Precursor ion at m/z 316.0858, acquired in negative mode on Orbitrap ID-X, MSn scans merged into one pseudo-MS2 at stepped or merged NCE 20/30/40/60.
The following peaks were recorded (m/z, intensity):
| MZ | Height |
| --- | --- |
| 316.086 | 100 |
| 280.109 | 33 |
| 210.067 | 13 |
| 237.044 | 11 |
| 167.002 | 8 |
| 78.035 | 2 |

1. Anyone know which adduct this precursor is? [M-H]-
2. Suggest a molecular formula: C16H16ClN3O2
3. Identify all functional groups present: amide; benzene ring; pyridine; aryl chloride
4. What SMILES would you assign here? CCCC(=O)Nc1ccc(Cl)c(NC(=O)c2ccncc2)c1
5. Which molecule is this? N-[5-(butyrylamino)-2-chlorophenyl]isonicotinamide
